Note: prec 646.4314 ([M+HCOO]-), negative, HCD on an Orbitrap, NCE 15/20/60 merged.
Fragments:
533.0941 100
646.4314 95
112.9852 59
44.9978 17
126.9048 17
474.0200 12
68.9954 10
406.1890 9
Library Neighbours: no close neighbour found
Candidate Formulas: C36H59NO6 (-1.7 ppm), C40H59NOS (+2.4 ppm), C37H55N5O2 (-4.0 ppm); 52 CHNOPSFCl formulas within 5 ppm
Formula: C36H59NO6
Smiles: OCC(N)(CO)COC(=O)C12CCC(C(=C)C)C1C1CCC3C4(C)CCC(OC(C)=O)C(C)(C)C4CCC3(C)C1(C)CC2
